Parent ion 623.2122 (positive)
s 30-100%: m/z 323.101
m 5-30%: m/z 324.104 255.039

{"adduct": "[2M+Na]+", "formula": "C16H16N2O4", "fragments": "323.101 C16H16N2NaO4+; 255.039 C13H7N2O4+", "rdbe": "10", "smiles": "O(CC1CCC1)C(=O)c1cc(-c2ccc3c(c2)OCO3)n[nH]1", "instrument": "Bruker timsTOF Pro 2", "collision_energy": "40 eV", "ccs": "271.4"}
